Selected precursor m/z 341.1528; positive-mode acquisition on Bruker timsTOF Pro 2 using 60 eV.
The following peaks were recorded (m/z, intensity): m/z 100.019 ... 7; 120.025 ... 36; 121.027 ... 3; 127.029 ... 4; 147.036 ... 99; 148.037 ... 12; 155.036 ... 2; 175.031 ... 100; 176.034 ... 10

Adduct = [M+H]+
Formula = C17H17FN6O
Smiles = O=C(c1cc2nccnc2cc1F)N1CCCC(Cn2cncn2)C1
Name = 6-fluoro-7-{3-[(1H-1,2,4-triazol-1-yl)methyl]piperidine-1-carbonyl}quinoxaline
